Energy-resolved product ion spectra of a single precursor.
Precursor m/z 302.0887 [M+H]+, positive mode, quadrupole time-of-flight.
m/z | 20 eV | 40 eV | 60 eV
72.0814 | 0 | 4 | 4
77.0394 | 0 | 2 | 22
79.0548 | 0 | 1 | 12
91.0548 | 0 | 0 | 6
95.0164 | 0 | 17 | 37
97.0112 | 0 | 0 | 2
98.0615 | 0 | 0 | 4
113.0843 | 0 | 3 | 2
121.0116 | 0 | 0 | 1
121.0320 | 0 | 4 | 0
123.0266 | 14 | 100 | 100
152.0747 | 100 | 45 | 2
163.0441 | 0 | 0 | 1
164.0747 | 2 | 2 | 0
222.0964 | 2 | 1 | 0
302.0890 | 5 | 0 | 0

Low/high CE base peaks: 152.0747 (C5H14NO2S+) / 123.0266 (C7H7S+).
Question: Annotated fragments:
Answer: 152.0747 C5H14NO2S+, 123.0266 C7H7S+, 95.0164 C2H7O2S+, 79.0548 C6H7+, 77.0394 C6H5+
Question: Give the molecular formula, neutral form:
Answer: C13H19NO3S2
Question: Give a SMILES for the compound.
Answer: CC(CS(C)(=O)=O)N(C)C(=O)CSc1ccccc1
